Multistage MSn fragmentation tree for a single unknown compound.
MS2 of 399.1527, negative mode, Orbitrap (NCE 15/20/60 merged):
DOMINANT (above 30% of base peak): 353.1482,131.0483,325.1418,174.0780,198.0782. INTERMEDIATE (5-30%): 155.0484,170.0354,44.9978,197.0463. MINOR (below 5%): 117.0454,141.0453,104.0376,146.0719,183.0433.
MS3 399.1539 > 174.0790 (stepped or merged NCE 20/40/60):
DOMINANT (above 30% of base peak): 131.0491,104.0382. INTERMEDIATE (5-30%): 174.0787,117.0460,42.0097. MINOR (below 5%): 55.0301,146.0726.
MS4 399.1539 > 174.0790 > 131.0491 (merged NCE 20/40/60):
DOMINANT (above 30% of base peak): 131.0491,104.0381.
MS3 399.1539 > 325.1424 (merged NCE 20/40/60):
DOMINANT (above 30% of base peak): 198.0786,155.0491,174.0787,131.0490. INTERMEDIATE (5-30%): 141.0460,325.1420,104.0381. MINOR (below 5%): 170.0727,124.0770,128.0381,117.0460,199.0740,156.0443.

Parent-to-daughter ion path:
C17H19N8O4- -(C9H11N3O4)-> C8H8N5- -(CH3N2)-> C7H5N3-
adduct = [M+HCOO]-
formula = C16H18N8O2
smiles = Cn1nnnc1-c1cccc(NC(=O)c2cn(CC3(C)COC3)nn2)c1
